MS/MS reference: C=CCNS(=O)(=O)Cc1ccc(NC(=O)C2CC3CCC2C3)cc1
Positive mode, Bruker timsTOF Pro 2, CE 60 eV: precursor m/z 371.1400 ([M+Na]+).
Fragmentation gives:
strong (>30%): 106.0658 [C7H8N+]
medium (5-30%): 77.0395 [C6H5+] 79.0553 [C6H7+] 95.0854 [C7H11+]
weak (<5%): 107.0635
CCS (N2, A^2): 189.0
